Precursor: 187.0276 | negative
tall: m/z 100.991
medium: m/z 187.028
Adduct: [M-H]-
Neutral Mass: 188.0353
Formula: C7H9ClN2O2
Precursor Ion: C7H8ClN2O2-
Fragments: 100.991 C3H2ClN2-
Groups: carboxylic acid; pyrazole; aryl chloride
Smiles: CC(Cn1cc(Cl)cn1)C(=O)O
Instrument: Orbitrap ID-X
Collision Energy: NCE 15%
